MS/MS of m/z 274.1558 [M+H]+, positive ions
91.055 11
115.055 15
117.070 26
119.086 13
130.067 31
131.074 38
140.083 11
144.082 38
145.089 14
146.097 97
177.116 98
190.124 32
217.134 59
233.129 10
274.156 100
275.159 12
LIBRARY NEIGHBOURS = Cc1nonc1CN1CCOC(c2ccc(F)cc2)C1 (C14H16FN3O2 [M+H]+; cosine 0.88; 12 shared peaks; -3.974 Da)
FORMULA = C15H19N3O2
PRECURSOR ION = C15H20N3O2+
FRAGMENTS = 190.124 C12H16NO+, 177.116 C11H15NO+, 146.097 C10H12N+, 144.082 C10H10N+, 131.074 C9H9N+, 130.067 C9H8N+, 117.070 C9H9+, 115.055 C9H7+
RDBE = 8
SMILES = Cc1ccccc1C1CN(Cc2nonc2C)CCO1
INSTRUMENT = Bruker timsTOF Pro 2
COLLISION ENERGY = 20/40/60 eV combined
